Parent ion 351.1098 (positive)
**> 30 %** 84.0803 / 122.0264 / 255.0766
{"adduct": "[M+Na]+", "formula": "C13H20N4O4S", "fragments": "255.0766 C9H16N2NaO3S+; 122.0264 C3H8NO2S+; 84.0803 C5H10N+", "diagnostic_ions": "84.0803 = tetrahydropyridinium (piperidine type)", "smiles": "S(C)(=O)(=O)N(C)CC(=O)N1CCCC(Oc2cccnn2)C1", "instrument": "Orbitrap ID-X", "collision_energy": "NCE 60%"}
